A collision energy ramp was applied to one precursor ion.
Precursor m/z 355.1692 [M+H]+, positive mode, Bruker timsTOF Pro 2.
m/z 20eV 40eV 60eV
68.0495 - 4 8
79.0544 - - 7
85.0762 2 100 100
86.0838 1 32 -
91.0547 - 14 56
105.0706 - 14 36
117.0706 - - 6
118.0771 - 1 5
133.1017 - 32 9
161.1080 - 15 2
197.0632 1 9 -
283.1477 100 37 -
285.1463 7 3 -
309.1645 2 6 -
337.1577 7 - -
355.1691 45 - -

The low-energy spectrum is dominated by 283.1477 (C14H23N2O2S+), the high-energy spectrum by 85.0762 (C4H9N2+).
{"fragments": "283.1477 C14H23N2O2S+, 133.1017 C10H13+, 105.0706 C8H9+, 91.0547 C7H7+, 86.0838 C4H10N2+, 85.0762 C4H9N2+", "formula": "C17H26N2O4S", "smiles": "CCC(C)c1ccc(S(=O)(=O)N2CCN(C(=O)C(C)O)CC2)cc1"}
